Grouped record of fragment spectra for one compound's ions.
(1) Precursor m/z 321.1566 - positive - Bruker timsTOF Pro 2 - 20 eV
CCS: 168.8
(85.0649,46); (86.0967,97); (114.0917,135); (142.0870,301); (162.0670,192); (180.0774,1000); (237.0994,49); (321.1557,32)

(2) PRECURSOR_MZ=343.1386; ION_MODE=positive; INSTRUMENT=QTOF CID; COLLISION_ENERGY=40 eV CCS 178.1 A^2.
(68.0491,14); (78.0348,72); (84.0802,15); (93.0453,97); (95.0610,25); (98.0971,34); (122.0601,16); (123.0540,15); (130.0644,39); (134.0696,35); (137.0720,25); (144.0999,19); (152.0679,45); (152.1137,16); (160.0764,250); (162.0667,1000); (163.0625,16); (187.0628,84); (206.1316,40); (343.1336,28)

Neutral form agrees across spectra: 320.1493 from 321.1566 as [M+H]+, 320.1494 from 343.1386 as [M+Na]+.
Question: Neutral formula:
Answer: C15H20N4O4
Question: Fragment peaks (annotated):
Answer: from the [M+H]+ precursor, 180.0774 C8H10N3O2+, 162.0670 C8H8N3O+, 142.0870 C7H12NO2+, 114.0917 C6H12NO+, 86.0967 C5H12N+
Question: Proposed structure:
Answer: CC(CC)C(=O)NCC(=O)OCCn1nc2ccccn2c1=O
